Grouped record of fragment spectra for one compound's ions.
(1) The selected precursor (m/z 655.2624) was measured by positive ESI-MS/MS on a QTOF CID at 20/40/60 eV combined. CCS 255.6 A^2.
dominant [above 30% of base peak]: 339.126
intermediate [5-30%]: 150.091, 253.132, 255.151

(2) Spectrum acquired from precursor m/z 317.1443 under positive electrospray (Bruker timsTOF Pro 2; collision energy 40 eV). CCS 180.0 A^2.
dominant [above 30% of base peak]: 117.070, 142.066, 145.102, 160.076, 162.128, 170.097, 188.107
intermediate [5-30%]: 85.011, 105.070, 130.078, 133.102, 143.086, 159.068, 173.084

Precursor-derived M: 316.1366 from 655.2624 as [2M+Na]+; 316.1370 from 317.1443 as [M+H]+.
formula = C16H20N4OS
fragments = from the [2M+Na]+ precursor, 339.126 C16H20N4NaOS+, 253.132 C14H18N2NaO+
smiles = CCc1ccc2c(c1)CCN(C(=O)NC(C)c1csnn1)C2
